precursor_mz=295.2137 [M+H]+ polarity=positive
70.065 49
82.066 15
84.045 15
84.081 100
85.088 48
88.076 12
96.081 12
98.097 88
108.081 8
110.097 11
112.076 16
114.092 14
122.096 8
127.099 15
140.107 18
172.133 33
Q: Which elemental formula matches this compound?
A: C15H26N4O2
Q: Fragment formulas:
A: 172.133 C9H18NO2+; 140.107 C8H14NO+; 112.076 C6H10NO+; 98.097 C6H12N+; 85.088 C5H11N+; 84.081 C5H10N+; 84.045 C4H6NO+; 70.065 C4H8N+
Q: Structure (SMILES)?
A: COCC1CN(Cc2nnc3n2CCCC3)CC(C)(C)O1
Q: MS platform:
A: Bruker timsTOF Pro 2
Q: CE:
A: 60 eV
Q: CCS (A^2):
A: 170.8
